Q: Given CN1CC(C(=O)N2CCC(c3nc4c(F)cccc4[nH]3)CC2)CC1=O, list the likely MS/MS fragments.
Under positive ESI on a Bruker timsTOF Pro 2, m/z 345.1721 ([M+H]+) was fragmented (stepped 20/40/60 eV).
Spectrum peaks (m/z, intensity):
mz | Int. (%) | Annotation
98.0607 | 9 | C5H8NO+
137.0515 | 7 | C7H6FN2+
203.0983 | 27 | C12H12FN2+
218.1086 | 8 | C12H13FN3+
220.1248 | 40 | C12H15FN3+
274.1349 | 42 | C15H17FN3O+
302.1300 | 82 | C16H17FN3O2+
345.1728 | 100 | C18H22FN4O2+
CCS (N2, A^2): 175.8
